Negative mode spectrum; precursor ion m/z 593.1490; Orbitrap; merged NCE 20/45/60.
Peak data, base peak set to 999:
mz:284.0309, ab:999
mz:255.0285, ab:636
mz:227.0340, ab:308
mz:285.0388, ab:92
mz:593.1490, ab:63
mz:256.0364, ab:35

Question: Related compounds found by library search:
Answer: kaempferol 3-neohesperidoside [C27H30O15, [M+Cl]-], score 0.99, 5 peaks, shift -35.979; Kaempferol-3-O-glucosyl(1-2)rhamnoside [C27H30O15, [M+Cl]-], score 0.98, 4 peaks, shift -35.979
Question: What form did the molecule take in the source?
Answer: [M-H]-
Question: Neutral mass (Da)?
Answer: 594.1585
Question: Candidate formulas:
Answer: C24H30N6O8S2 (-0.6 ppm), C15H29F6N8O6PS (-1.7 ppm), C27H30O15 (-3.7 ppm); 451 CHNOPSFCl formulas within 5 ppm
Question: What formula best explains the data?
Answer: C27H30O15
Question: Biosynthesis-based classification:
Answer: Shikimates and Phenylpropanoids / Flavonoids / Flavonols
Question: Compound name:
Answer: kaempferol-7-O-hexosyl(1-2)deoxyhexoside
Question: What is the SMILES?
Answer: CC1OC(OC2C(Oc3cc(O)c4c(=O)c(O)c(-c5ccc(O)cc5)oc4c3)OC(CO)C(O)C2O)C(O)C(O)C1O
Question: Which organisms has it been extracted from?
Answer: Camellia sinensis
